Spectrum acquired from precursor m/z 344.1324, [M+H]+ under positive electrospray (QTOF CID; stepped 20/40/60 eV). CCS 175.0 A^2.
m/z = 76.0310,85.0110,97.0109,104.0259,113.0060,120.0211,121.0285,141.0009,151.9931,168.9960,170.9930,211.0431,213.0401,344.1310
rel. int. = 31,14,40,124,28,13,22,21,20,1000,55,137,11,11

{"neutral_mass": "343.1242", "precursor_ion": "C19H22NO3S+", "fragments": "211.0431 C10H11O3S+, 168.9960 C7H5O3S+, 104.0259 C7H4O+", "formula": "C19H21NO3S", "rdbe": "10", "groups": "amide, sulfone, benzene ring", "smiles": "c1cccc(C(=O)N2CC(C)c3ccccc32)c1S(=O)(=O)C(C)C", "name": "3-methyl-1-[2-(propane-2-sulfonyl)benzoyl]-2,3-dihydro-1H-indole"}
